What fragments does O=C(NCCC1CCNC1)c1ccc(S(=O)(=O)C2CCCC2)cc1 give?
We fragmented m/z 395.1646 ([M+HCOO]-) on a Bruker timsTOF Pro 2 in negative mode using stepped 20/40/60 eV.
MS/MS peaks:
LARGE, >30%: 209.0641 / 349.1586
MEDIUM, 5-30%: 139.9940
SMALL, <5%: 133.0326
Ion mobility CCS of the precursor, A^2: 200.1
